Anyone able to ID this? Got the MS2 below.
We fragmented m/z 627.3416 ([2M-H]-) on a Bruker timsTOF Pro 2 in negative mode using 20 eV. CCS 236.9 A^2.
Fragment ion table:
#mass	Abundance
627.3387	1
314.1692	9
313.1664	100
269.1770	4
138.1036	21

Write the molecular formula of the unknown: C17H22N4O2
Structure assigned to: 2-{[4-methyl-5-(propan-2-yl)-4H-1,2,4-triazol-3-yl]methyl}-1,2,3,4-tetrahydroisoquinoline-4-carboxylic acid
Deduced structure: n1(C)c(CN2Cc3ccccc3C(C(=O)O)C2)nnc1C(C)C
